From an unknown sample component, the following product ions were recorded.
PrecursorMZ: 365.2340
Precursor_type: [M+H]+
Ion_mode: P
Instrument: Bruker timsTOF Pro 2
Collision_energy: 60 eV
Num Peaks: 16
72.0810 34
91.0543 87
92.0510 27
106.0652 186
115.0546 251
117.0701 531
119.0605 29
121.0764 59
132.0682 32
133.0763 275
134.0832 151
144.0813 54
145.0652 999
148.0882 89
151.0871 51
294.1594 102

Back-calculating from [M+H]+, 365.2340 - 1.0073 yields a neutral mass of 364.2267 Da.
Within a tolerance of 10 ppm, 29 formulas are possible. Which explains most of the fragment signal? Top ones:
C22H28N4O +1.1 ppm, 99%
C19H29FN4O2 -2.0 ppm, 97%
C20H33N2O2P -3.4 ppm, 96%
C21H33ClN2O -3.9 ppm, 96%
C19H32N4OS -8.1 ppm, 96%
Looks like C22H28N4O is the answer: fragments fit, +1.1 ppm, RDBE 11.
Peak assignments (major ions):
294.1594 C18H20N3O+, loss of C4H9N
145.0652 C10H9O+, loss of C12H20N4
134.0832 C8H10N2+, loss of C14H19N2O
133.0763 C8H9N2+, loss of C14H20N2O
117.0701 C9H9+, loss of C13H20N4O
115.0546 C9H7+, loss of C13H22N4O
106.0652 C7H8N+, loss of C15H21N3O
Structural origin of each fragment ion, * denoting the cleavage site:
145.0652 *C(=O)c1ccc2c(c1)CCC2
117.0701 *c1ccc2c(c1)CCC2
115.0546 *c1ccc2c(c1)CCC2
Answer: C22H28N4O, CCN1CCN(c2ccc(CNC(=O)c3ccc4c(c3)CCC4)cn2)CC1
